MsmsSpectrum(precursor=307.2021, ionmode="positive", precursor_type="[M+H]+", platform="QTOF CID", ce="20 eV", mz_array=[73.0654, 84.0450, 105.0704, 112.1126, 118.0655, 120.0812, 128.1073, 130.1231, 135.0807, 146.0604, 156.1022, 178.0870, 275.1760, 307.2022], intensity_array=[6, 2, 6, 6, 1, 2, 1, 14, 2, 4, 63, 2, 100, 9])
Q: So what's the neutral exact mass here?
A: 306.1943
Q: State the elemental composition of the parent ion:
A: C17H27N2O3+
Q: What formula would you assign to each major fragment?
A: 275.1760 C16H23N2O2+; 156.1022 C8H14NO2+; 130.1231 C7H16NO+
Q: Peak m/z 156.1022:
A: C8H14NO2+
Q: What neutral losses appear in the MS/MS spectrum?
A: CH4O (methanol) to 275.1760
Q: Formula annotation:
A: C17H26N2O3
Q: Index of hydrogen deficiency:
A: 6
Q: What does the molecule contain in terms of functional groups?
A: methoxy, urea, benzene ring, morpholine
Q: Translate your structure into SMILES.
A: COCc1ccccc1CNC(=O)N1CC(C)OC(C)(C)C1
